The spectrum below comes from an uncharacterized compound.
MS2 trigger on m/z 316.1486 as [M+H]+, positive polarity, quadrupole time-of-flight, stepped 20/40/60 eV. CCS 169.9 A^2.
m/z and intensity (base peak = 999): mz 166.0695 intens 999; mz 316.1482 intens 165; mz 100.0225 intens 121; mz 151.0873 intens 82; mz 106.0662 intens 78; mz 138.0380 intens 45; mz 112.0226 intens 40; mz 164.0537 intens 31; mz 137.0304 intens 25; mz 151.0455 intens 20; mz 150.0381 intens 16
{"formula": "C17H21N3OS", "smiles": "Cc1csc(C2(NC(=O)CCc3ccncc3)CCCC2)n1"}
